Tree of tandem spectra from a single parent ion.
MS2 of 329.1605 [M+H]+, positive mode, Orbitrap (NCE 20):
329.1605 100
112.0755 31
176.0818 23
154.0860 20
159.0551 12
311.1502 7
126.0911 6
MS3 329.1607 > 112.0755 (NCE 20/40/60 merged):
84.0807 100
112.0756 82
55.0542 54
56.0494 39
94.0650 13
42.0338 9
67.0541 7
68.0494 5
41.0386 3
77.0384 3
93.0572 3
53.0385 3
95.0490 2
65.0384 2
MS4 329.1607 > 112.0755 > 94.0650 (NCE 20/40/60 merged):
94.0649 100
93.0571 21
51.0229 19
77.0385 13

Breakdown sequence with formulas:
C17H21N4O3+ -(C11H11N3O2)-> C6H10NO+ -(H2O)-> C6H8N+
1. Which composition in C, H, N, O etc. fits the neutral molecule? C17H20N4O3
2. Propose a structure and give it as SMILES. CC(=O)N1CCC(C(=O)NCc2nccnc2-c2ccco2)CC1
